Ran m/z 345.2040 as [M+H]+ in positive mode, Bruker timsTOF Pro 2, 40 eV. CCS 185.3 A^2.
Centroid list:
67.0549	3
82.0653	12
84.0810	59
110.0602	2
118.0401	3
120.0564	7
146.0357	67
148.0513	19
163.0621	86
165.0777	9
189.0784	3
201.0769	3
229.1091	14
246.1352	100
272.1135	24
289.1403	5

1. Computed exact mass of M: 344.1961
2. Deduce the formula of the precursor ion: C17H25N6O2+
3. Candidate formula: C17H24N6O2
4. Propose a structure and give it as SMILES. CC(C)(C)NC(=O)N1CCC(NC(=O)c2ccc3nncn3c2)CC1
5. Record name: N-tert-butyl-4-{[1,2,4]triazolo[4,3-a]pyridine-6-amido}piperidine-1-carboxamide
